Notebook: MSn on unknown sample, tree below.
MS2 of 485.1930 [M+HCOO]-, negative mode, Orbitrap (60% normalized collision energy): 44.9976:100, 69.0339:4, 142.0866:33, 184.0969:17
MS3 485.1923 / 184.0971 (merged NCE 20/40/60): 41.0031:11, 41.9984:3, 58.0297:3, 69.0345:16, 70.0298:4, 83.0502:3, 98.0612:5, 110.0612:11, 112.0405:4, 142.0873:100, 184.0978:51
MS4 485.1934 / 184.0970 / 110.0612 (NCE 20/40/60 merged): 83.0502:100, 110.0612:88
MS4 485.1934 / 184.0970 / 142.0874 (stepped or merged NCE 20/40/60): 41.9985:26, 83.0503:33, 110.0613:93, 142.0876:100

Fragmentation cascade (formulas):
C25H29N2O8-, minus C16H15NO5 gives C9H14NO3-, minus C3H6O2 gives C6H8NO-
C25H29N2O8-, minus C16H15NO5 gives C9H14NO3-, minus C2H2O gives C7H12NO2-
Formula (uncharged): C24H28N2O6
Name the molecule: 1-(2H-1,3-BENZODIOXOL-5-YL)-2-(4-METHOXYPHENYL)-N-(3-METHOXYPROPYL)-6-OXOPIPERIDINE-3-CARBOXAMIDE
Structure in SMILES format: C(CCNC(=O)C1CCC(=O)N(c2ccc3c(c2)OCO3)C1c1ccc(OC)cc1)OC
